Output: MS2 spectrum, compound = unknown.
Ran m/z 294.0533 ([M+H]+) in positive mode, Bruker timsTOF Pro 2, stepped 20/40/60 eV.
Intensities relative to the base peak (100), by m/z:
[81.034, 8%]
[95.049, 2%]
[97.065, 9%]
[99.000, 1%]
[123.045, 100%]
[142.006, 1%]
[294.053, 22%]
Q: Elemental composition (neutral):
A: C14H12ClNO4
Q: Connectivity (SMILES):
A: Cc1cc(C(=O)Nc2ccc(C(=O)O)c(Cl)c2)c(C)o1
